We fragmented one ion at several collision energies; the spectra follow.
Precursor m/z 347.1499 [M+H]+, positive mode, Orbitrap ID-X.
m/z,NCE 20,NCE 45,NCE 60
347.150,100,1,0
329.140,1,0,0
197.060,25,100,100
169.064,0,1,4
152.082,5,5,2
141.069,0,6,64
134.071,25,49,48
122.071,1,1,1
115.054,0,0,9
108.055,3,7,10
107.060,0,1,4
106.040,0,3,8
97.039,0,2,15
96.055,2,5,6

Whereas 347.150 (C20H19N4O2+) is the most intense fragment under gentle conditions, 197.060 (C13H9O2+) prevails under harsh ones.
{"fragments": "197.060 C13H9O2+; 141.069 C11H9+; 134.071 C7H8N3+; 108.055 C5H6N3+; 97.039 C4H5N2O+", "formula": "C20H18N4O2", "smiles": "N1(C(=O)c2ccc(Oc3ccccc3)cc2)CC(Nc2ncccn2)C1"}
